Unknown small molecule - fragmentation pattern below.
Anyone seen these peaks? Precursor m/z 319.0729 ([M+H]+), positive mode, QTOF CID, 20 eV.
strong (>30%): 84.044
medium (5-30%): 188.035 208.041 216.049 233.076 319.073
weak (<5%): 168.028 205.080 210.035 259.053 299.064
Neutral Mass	318.0650
Precursor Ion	C13H14F3N2O2S+
Fragments	299.064 C13H13F2N2O2S+; 208.041 C8H9F3NS+; 168.028 C8H7FNS+; 84.044 C4H6NO+
Neutral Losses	FH (hydrogen fluoride) to 299.064
Formula	C13H13F3N2O2S
Rdbe	7
Groups	amide, lactam, thioether, benzene ring, trifluoromethyl
Name	N-{4-methyl-2-[(trifluoromethyl)sulfanyl]phenyl}-5-oxopyrrolidine-2-carboxamide
Smiles	C1CC(=O)NC1C(=O)Nc1ccc(C)cc1SC(F)(F)F
